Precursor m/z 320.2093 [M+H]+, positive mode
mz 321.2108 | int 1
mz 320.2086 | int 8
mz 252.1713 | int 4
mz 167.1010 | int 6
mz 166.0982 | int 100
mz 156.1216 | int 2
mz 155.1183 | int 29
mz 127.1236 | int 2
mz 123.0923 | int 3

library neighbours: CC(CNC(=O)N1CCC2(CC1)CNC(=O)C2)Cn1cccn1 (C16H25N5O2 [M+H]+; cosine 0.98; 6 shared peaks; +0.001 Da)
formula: C16H25N5O2
fragments: 252.1713 C13H22N3O2+; 166.0982 C8H12N3O+; 155.1183 C8H15N2O+
smiles: CC(CNC(=O)N1CC(=O)NC2CCCCC21)Cn1cccn1
name: N-[2-methyl-3-(1H-pyrazol-1-yl)propyl]-3-oxo-decahydroquinoxaline-1-carboxamide
instrument: Bruker timsTOF Pro 2
collision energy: 20 eV
